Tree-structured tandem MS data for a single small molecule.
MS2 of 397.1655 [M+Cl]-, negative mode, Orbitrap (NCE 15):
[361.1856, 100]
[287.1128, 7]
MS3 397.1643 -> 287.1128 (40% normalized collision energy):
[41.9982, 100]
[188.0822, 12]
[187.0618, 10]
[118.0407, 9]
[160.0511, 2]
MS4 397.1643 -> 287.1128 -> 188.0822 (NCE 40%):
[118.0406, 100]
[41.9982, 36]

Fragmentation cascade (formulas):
C18H26ClN4O4- -(C4H11ClO)-> C14H15N4O3- -(C4H5NO2)-> C10H10N3O-
FORMULA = C18H26N4O4
SMILES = CC(C)C(=O)Nc1ncccc1C(=O)NC1CN(C(=O)OC(C)(C)C)C1
